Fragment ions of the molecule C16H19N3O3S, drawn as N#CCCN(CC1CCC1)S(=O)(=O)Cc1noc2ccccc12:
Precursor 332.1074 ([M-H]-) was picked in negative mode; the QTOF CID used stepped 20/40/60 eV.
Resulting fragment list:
201.0700:100 (C8H13N2O2S-), 130.0303:78 (C8H4NO-), 215.1192:31, 187.0859:16, 64.9706:12 (HO2S-), 215.1268:11, 118.0315:6, 215.1302:5, 187.1088:5, 63.9618:5 (O2S-), 170.0619:5, 93.0348:4
